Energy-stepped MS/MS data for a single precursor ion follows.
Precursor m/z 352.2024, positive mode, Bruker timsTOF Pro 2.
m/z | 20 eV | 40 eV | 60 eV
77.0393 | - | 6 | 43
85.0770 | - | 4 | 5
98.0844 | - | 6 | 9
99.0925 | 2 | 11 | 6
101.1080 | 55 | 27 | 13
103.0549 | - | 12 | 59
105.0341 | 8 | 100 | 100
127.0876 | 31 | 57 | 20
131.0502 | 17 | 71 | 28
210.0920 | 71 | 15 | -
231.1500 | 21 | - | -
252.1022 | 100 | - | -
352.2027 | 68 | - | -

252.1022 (C16H14NO2+) is most intense at low collision energy but is overtaken by 105.0341 (C7H5O+) at high collision energy.
adduct	[M+H]+
formula	C21H25N3O2
smiles	CN1CCN(C(=O)CC(NC(=O)c2ccccc2)c2ccccc2)CC1
